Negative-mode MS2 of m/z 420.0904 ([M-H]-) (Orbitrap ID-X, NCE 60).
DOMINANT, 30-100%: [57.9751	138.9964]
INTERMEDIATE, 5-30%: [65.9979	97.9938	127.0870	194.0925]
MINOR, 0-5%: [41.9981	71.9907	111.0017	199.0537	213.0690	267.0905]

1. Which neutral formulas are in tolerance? C18H20ClN5O3S (+0.3 ppm), C10H22Cl2FN9O2S (-0.4 ppm), C17H17F5N3O2P (-0.4 ppm), C18H23Cl2F2N3S (+4.5 ppm); 110 CHNOPSFCl formulas within 5 ppm
2. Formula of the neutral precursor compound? C18H20ClN5O3S
3. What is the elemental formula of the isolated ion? C18H19ClN5O3S-
4. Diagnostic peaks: 41.9981 = cyanate
5. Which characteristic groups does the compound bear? amide; urea; benzene ring; piperidine; thiazole; aryl chloride
6. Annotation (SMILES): NC(=O)C1CCN(C(=O)Cc2csc(NC(=O)Nc3ccc(Cl)cc3)n2)CC1
7. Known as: 1-[2-(2-{[(4-CHLOROPHENYL)CARBAMOYL]AMINO}-1,3-THIAZOL-4-YL)ACETYL]PIPERIDINE-4-CARBOXAMIDE
